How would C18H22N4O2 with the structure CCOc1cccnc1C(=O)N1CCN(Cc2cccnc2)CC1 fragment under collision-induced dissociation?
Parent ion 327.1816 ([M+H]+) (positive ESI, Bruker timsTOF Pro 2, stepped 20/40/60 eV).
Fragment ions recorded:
s [> 30 %]: 94.0664 [C6H8N+]	122.0610 [C7H8NO+]	150.0560 [C8H8NO2+]	234.1242 [C12H16N3O2+]	327.1825 [C18H23N4O2+]
m [5–30 %]: 77.0400 [C6H5+]	78.0352 [C5H4N+]	92.0506 [C6H6N+]	93.0581 [C6H7N+]	104.0506 [C7H6N+]	193.0980 [C10H13N2O2+]	284.1398 [C16H18N3O2+]
w [≤ 5 %]: 94.0299 [C5H4NO+]	121.0407 [C6H5N2O+]	132.0453 [C8H6NO+]	165.0667 [C8H9N2O2+]
CCS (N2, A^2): 172.8
